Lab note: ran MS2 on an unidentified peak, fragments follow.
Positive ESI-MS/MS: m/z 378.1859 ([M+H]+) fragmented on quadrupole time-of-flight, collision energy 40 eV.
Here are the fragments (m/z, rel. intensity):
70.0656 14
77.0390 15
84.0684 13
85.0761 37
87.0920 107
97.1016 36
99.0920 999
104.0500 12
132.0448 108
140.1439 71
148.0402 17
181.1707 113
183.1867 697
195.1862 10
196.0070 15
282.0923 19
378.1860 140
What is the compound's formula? C19H27N3O3S
Q: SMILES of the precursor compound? O=S(=O)(Cc1noc2ccccc12)N1CCN(CC2CCCCC2)CC1
